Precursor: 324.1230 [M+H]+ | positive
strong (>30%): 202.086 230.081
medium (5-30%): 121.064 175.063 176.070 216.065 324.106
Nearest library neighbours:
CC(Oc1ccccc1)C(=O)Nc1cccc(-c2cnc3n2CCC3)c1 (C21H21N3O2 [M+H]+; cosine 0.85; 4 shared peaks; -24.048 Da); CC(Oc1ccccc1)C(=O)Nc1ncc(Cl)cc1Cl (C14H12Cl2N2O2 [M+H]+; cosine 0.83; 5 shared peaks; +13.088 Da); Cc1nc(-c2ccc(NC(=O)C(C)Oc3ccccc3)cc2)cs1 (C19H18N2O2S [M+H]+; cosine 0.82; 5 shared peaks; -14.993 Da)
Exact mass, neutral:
323.1158
Which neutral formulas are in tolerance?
C19H17NO4 (-0.1 ppm), C9H21ClF3N5S (-0.3 ppm), C12H14F5N5 (-3.8 ppm), C20H18FNS (+4.1 ppm); 26 CHNOPSFCl formulas within 5 ppm
Provide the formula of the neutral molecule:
C19H17NO4
Determine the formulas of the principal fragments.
230.081 C13H12NO3+; 202.086 C12H12NO2+; 176.070 C10H10NO2+; 175.063 C10H9NO2+; 121.064 C8H9O+
Suggested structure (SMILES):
Cc1cc(=O)oc2cc(NC(=O)C(C)Oc3ccccc3)ccc12
MS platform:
Orbitrap ID-X
CE:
NCE 45%
